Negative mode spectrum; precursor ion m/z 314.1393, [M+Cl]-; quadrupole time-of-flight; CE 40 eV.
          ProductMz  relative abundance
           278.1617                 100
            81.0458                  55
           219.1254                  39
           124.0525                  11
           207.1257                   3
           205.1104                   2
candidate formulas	C13H21N5O2 (+1.3 ppm), C13H29NOS2 (+3.0 ppm), C12H26ClN3O2 (-5.2 ppm); 7 CHNOPSFCl formulas within 10 ppm
formula	C13H21N5O2
precursor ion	C13H21ClN5O2-
fragments	278.1617 C13H20N5O2-, 219.1254 C11H15N4O-, 124.0525 C5H6N3O-, 81.0458 C4H5N2-
smiles	CNC(=O)CN1CCC(NC(=O)c2c[nH]c(C)n2)CC1
